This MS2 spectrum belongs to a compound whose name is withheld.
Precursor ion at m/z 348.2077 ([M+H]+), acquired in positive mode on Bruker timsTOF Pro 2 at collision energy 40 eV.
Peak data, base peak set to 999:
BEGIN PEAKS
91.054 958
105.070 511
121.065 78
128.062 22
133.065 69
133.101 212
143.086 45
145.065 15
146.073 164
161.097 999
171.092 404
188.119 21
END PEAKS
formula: C22H25N3O
smiles: Cc1cccc2c1OCCCC2NCc1nccn1Cc1ccccc1
